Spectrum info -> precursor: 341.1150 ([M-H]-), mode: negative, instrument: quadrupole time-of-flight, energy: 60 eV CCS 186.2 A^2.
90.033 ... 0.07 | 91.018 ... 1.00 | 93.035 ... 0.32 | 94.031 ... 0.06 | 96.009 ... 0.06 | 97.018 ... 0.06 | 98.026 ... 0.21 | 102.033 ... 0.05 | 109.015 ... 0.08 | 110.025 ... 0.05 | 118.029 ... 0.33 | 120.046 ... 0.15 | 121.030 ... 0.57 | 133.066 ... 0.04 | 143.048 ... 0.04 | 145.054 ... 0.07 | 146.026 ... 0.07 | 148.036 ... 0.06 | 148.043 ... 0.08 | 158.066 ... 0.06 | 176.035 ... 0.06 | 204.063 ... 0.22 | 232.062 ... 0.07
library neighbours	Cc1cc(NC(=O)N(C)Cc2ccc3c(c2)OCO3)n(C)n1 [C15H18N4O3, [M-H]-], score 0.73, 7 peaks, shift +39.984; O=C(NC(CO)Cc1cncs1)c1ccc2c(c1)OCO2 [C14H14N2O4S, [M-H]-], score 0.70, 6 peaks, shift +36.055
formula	C18H18N2O5
smiles	O=C(NCc1ccc2c(c1)OCO2)C1CC(=O)N(Cc2ccco2)C1
